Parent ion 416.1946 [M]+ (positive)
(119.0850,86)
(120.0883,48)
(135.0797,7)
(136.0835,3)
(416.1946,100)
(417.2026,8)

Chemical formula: C23H24N6O2. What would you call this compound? XMD16-5. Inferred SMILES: N1C(=O)c2ccccc2N(C)c2nc(Nc3ccc(N4CCC(O)CC4)cc3)ncc21. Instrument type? Orbitrap ID-X. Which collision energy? NCE 20.
